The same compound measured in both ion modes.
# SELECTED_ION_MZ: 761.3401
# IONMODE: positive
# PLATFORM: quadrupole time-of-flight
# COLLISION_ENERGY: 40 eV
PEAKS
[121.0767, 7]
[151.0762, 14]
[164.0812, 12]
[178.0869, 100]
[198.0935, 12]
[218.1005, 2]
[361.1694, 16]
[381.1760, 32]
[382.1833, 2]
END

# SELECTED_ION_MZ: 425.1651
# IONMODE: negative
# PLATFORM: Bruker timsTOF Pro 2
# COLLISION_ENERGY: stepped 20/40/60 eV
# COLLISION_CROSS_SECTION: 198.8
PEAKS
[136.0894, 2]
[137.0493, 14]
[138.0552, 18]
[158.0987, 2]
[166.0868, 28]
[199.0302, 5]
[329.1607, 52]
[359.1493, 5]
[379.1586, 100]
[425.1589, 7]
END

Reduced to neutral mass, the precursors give 380.1664 from 761.3401 as [2M+H]+, 380.1669 from 425.1651 as [M+HCOO]-.
Question: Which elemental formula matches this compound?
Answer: C18H22F2N4O3
Question: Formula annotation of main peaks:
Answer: from the [2M+H]+ precursor, 164.0812 C8H10N3O+
Question: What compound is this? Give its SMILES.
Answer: CCOc1cccc(CNC(=O)NC2CCc3[nH]ncc3C2)c1OC(F)F
